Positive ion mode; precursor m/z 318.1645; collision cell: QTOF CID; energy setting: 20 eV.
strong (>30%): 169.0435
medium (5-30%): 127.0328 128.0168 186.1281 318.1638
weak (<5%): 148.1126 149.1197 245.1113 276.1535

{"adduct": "[M+H]+", "candidate_formulas": "C17H23N3OS (+3.3 ppm), C14H19N7O2 (-8.8 ppm), C16H22F3NO2 (-9.6 ppm); 31 CHNOPSFCl formulas within 10 ppm", "formula": "C17H23N3OS", "precursor_ion": "C17H24N3OS+", "fragments": "276.1535 C15H22N3S+; 169.0435 C7H9N2OS+; 127.0328 C5H7N2S+", "smiles": "CCN(Cc1csc(N(C)C(C)=O)n1)c1cc(C)ccc1C"}
